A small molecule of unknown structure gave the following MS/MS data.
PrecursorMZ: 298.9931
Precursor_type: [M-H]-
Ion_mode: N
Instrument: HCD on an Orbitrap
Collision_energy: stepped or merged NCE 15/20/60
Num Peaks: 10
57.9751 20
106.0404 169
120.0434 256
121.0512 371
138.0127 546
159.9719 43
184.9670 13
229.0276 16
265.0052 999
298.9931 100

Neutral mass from [M-H]-: 298.9931 + 1.0073 = 300.0004 Da.
Taking C11H10Cl2N4S from the 37 candidates at 5 ppm (+0.2 ppm error, RDBE 8).
Sub-formulas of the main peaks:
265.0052 C11H7Cl2N4-, loss of hydrogen sulfide (H2S)
138.0127 C5H4N3S-, loss of C6H5Cl2N
121.0512 C5H5N4-, loss of C6H4Cl2S
120.0434 C5H4N4-, loss of C6H5Cl2S
106.0404 C5H4N3-, loss of C6H5Cl2NS
Best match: Cc1cc2n(n1)SC(Nc1cc(Cl)ccc1Cl)N2 [C11H10Cl2N4S]
Chiral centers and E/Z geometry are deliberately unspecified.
